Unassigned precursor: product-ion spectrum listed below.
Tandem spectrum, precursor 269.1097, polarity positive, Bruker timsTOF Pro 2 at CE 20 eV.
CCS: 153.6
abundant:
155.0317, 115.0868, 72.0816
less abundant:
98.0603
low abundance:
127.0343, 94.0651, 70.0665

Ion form [M+H]+; neutral M computed as 269.1097 - 1.0073 = 268.1024.
Taking C13H14F2N2O2 from the 21 candidates at 10 ppm (+0.3 ppm error, RDBE 7).
Fragment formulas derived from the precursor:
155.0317 C8H5F2O+, loss of C5H10N2O
115.0868 C5H11N2O+, loss of C8H4F2O
98.0603 C5H8NO+, loss of C8H7F2NO
72.0816 C4H10N+, loss of C9H5F2NO2
Verdict: 1-(4,6-difluoro-2,3-dihydro-1-benzofuran-3-yl)-3-methyl-3-(prop-2-en-1-yl)urea, formula C13H14F2N2O2, SMILES C=CCN(C)C(=O)NC1COc2cc(F)cc(F)c21.
FYI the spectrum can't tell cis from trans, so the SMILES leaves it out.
